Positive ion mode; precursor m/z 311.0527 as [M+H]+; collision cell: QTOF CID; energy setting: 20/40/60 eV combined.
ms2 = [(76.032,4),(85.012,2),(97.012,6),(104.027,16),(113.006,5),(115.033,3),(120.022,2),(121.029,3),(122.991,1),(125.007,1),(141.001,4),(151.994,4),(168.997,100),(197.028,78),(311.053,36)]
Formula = C13H14N2O3S2
Smiles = CCS(=O)(=O)c1ccccc1C(=O)N=c1sccn1C
